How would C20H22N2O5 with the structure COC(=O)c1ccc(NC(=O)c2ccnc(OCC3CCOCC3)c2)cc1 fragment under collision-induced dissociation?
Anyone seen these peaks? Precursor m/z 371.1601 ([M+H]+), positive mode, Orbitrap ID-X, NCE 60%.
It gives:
>30%: 69.0695 [C5H9+]; 99.0800 [C6H11O+] | 5-30%: 43.0177 [C2H3O+]; 57.0332 [C3H5O+]; 81.0694 [C6H9+]; 121.0280 [C7H5O2+] | <5%: 55.0539 [C4H7+]; 79.0538 [C6H7+]
